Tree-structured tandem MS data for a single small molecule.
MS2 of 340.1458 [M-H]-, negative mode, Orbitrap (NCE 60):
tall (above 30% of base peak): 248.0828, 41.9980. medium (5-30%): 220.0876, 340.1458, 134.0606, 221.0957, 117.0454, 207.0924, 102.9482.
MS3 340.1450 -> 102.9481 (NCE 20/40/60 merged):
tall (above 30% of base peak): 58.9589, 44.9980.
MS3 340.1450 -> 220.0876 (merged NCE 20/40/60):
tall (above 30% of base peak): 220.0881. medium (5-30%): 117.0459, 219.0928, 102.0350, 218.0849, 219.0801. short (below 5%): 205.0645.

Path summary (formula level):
C22H18N3O- -(C8H8O)-> C14H10N3-
{"formula": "C22H19N3O", "smiles": "Cc1cccc(C(=O)Nc2c(-c3ccccc3)nc3cc(C)ccn23)c1", "name": "3-methyl-N-{7-methyl-2-phenylimidazo[1,2-a]pyridin-3-yl}benzamide"}
